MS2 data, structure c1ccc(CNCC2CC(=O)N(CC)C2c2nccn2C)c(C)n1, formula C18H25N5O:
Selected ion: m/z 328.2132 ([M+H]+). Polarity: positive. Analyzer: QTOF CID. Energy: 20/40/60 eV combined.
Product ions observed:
77.038 9
79.055 13
83.060 46
106.065 87
112.076 6
121.077 48
135.092 20
149.071 100
194.130 14
246.161 7
283.155 7
328.214 38
CCS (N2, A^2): 173.2
